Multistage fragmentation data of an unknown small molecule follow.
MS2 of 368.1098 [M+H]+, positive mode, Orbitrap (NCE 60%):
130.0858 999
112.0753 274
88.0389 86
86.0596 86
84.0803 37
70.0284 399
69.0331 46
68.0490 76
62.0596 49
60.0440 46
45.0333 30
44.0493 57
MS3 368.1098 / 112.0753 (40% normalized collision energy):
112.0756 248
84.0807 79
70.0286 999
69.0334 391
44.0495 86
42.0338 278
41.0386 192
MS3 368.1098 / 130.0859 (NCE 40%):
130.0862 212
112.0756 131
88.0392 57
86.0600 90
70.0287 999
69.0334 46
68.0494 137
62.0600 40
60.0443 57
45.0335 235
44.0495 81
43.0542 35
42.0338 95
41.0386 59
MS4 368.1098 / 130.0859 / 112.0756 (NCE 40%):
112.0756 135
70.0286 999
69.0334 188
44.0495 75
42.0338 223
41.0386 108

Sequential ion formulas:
C16H22N3O3S2+, minus C10H12N2O2S2 gives C6H10NO+
C16H22N3O3S2+, minus C10H10N2OS2 gives C6H12NO2+, minus H2O gives C6H10NO+
Q: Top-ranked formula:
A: C16H21N3O3S2
Q: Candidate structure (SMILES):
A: C1CCc2sc3nc(SCCCC(=O)NCCO)[nH]c(=O)c3c2C1
